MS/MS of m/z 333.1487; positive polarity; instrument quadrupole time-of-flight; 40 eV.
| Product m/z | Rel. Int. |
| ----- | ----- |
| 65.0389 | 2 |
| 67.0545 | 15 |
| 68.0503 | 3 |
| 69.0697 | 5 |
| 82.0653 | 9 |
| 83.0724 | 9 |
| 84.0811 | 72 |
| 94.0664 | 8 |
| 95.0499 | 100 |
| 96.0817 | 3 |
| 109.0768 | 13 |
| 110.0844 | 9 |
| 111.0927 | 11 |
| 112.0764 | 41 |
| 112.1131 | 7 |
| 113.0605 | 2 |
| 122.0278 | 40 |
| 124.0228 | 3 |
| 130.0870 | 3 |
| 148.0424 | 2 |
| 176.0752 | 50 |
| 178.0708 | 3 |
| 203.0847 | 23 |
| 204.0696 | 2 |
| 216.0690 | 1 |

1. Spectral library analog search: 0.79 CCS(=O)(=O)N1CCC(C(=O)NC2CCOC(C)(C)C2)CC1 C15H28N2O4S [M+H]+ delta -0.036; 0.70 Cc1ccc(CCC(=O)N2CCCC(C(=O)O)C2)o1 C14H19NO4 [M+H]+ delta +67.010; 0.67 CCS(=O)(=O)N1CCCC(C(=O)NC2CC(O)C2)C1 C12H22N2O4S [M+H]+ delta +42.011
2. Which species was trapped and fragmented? [M+H]+
3. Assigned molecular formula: C14H24N2O5S
4. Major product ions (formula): 203.0847 C8H15N2O2S+, 176.0752 C7H14NO2S+, 122.0278 C3H8NO2S+, 112.0764 C6H10NO+, 109.0768 C6H9N2+, 95.0499 C6H7O+, 84.0811 C5H10N+, 67.0545 C5H7+
5. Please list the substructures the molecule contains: carboxylic acid; amide; sulfonamide; piperidine
6. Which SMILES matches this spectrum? CCS(=O)(=O)N1CCC(C(=O)NC2CCCC2C(=O)O)CC1
